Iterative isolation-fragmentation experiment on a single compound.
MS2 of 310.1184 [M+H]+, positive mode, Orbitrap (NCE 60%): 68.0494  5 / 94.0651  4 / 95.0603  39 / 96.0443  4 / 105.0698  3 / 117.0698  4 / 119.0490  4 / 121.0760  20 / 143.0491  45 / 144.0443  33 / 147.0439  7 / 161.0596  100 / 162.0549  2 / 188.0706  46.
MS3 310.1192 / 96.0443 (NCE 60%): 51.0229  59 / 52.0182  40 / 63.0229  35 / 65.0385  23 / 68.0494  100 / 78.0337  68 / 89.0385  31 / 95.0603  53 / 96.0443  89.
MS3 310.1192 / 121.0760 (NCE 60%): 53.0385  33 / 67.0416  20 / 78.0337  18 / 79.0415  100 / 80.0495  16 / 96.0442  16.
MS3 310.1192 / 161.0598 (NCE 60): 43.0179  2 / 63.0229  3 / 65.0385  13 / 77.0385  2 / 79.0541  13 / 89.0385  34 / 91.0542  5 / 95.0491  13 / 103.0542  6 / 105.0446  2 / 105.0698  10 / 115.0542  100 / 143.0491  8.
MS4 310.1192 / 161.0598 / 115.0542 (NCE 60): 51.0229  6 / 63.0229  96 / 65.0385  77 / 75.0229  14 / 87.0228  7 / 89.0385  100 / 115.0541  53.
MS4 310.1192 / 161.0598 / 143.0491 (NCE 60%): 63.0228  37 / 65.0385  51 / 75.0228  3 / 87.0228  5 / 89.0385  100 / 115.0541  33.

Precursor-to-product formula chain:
C17H16N3O3+, minus C10H7NO3 gives C7H9N2+
Which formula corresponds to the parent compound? C17H15N3O3. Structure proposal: Cc1ccc2c(c1)C(=O)N(C(C)C(=O)Nc1cccnc1)C2=O.
